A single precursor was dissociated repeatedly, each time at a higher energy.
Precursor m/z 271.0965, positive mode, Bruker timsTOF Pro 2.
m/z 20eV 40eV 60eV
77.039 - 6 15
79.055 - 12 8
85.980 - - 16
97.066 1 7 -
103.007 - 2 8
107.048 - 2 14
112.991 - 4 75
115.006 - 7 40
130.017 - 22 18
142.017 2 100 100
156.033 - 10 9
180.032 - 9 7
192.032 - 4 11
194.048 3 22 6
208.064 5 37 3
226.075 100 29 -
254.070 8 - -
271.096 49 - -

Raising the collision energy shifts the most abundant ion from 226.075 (C10H13ClN3O+) to 142.017 (C5H5ClN3+).
Question: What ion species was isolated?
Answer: [M+H]+
Question: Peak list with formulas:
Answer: 226.075 C10H13ClN3O+, 208.064 C10H11ClN3+, 194.048 C9H9ClN3+, 192.032 C9H7ClN3+, 142.017 C5H5ClN3+, 130.017 C4H5ClN3+, 115.006 C4H4ClN2+, 112.991 C4H2ClN2+
Question: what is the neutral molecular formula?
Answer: C11H15ClN4O2
Question: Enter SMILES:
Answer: NC(=O)C(O)C1CCN(c2ncc(Cl)cn2)CC1
